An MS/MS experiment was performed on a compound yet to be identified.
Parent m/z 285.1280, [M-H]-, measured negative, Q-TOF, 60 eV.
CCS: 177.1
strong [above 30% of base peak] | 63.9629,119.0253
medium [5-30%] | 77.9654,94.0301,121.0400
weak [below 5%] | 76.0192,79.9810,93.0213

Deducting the [M-H]- adduct from the precursor gives 285.1280 + 1.0073 = 286.1353 Da.
Within 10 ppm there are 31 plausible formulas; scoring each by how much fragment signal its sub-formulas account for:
C11H16F2N6O -0.3 ppm, 68%
C13H22N2O3S +0.6 ppm, 100%
C13H20ClFN4 -2.7 ppm, 68%
C14H15FN6 +3.7 ppm, 68%
C11H19FN6S -8.1 ppm, 68%
The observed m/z 63.9629 matches O2S-, which is contained in C13H22N2O3S and absent from C14H15FN6.
C13H22N2O3S (+0.6 ppm, RDBE 4) gives the best fit to the product ions.
Interpretation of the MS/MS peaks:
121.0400 C6H5N2O-, loss of C7H16O2S
119.0253 C6H3N2O-, loss of C7H18O2S
94.0301 C5H4NO-, loss of C8H17NO2S
77.9654 NO2S-, loss of C13H21NO
63.9629 O2S-, loss of C13H21N2O
Hence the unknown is CCCCS(=O)(=O)NCc1ccc(OC(C)C)nc1, corresponding to C13H22N2O3S.
